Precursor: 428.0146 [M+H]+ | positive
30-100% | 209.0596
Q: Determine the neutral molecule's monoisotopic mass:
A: 427.0069
Q: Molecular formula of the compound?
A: C20H14INO2
Q: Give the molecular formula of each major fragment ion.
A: 209.0596 C14H9O2+
Q: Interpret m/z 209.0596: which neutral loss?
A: C6H6IN
Q: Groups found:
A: lactam; alcohol; benzene ring
Q: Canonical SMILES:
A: O=C1c2ccccc2C(O)(c2ccccc2)N1c1ccc(I)cc1
Q: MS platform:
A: Orbitrap ID-X
Q: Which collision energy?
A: NCE 15%
